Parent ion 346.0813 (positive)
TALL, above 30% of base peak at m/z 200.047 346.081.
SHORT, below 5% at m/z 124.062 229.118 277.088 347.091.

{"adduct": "[M+Na]+", "neutral_mass": "323.0915", "formula": "C12H16F3N3O2S", "precursor_ion": "C12H16F3N3NaO2S+", "smiles": "N(CC)C(=O)NCCN=S(=O)(c1ccccc1)C(F)(F)F", "instrument": "Bruker timsTOF Pro 2", "collision_energy": "20 eV", "ccs": "174.7"}
